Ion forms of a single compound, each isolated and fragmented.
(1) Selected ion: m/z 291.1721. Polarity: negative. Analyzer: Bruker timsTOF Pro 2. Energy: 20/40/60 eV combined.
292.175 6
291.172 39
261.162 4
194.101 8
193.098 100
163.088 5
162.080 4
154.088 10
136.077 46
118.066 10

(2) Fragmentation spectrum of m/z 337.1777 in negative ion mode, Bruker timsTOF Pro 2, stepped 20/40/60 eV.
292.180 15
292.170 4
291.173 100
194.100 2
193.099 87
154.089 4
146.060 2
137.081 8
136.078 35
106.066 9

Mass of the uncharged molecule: 292.1794 from 291.1721 as [M-H]-; 292.1795 from 337.1777 as [M+HCOO]-.
1. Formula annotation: C16H24N2O3
2. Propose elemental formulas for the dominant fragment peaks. from the [M+HCOO]- precursor, 291.173 C16H23N2O3-, 193.099 C10H13N2O2-, 154.089 C8H12NO2-, 136.078 C8H10NO-, 106.066 C7H8N-
3. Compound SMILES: CC(C)CCC(=O)NCC(=O)Nc1ccc(CCO)cc1
